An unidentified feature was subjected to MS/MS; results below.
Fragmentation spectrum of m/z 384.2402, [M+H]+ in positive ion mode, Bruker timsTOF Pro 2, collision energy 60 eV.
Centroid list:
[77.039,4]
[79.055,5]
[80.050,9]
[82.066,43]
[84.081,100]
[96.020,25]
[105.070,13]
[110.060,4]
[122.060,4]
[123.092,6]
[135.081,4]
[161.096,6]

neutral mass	383.2321
precursor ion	C21H30N5O2+
formula	C21H29N5O2
smiles	Cc1ccc(OC2CCN(C(=O)c3cn(C4CCNCC4)nn3)CC2)cc1C
